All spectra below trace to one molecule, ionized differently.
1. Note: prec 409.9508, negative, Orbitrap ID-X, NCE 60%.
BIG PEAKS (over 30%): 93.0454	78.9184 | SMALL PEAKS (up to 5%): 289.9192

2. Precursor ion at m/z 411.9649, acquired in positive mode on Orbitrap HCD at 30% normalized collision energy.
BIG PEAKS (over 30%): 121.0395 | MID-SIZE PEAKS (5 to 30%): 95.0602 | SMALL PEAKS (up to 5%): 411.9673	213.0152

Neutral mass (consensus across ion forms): 410.9581 from 409.9508 as [M-H]-, 410.9576 from 411.9649 as [M+H]+
- Give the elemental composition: C15H15Br2N3O
- Product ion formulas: from the [M+H]+ precursor, 121.0395 C6H5N2O+, 95.0602 C5H7N2+
- Structure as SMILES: CC(C)c1cc(Br)c(NC(=O)Nc2cccnc2)c(Br)c1
